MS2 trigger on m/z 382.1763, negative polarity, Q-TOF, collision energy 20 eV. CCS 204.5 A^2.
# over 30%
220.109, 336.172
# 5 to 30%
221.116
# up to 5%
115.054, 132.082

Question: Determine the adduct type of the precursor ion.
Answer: [M+HCOO]-
Question: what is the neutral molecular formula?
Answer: C20H23N3O2
Question: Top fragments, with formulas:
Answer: 336.172 C20H22N3O2-, 220.109 C11H14N3O2-
Question: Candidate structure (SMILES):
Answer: O=C(NCc1ccnc(OCC2CC2)c1)NC1Cc2ccccc2C1
